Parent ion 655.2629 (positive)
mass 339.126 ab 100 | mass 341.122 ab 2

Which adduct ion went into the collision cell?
[2M+Na]+
MolecularFormula:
C16H20N4OS
Report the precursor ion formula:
C32H40N8NaO2S2+
Identify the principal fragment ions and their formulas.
339.126 C16H20N4NaOS+
Sum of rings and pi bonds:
9
Which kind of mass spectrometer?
Bruker timsTOF Pro 2
Energy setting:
40 eV
CCS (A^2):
273.2
